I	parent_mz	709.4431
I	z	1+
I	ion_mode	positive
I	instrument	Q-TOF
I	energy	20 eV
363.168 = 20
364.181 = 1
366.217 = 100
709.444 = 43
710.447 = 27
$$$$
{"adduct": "[2M+Na]+", "formula": "C20H29N3O2"}
